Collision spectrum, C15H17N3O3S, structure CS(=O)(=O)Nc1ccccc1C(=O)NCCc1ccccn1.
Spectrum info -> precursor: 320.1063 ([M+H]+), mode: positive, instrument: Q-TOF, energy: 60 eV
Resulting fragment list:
MZ,Relative intensity,Ion
78.034,0.21,C5H4N+
91.042,0.16,C6H5N+
92.026,0.67,
94.065,0.26,C6H8N+
104.050,0.51,C7H6N+
106.065,0.95,C7H8N+
119.037,1.00,C7H5NO+
121.076,0.17,C7H9N2+
CCS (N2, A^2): 163.9
